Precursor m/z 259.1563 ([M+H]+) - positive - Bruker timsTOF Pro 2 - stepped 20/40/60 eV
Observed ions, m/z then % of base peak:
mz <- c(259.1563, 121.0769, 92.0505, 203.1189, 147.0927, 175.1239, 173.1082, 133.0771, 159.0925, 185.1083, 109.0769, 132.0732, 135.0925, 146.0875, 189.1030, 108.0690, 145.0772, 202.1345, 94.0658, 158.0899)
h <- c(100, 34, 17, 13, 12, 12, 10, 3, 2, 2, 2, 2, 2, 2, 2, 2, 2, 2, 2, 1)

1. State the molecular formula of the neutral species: C14H18N4O
2. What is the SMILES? Cc1cccc(N2CCC(c3nc(C)no3)CC2)n1
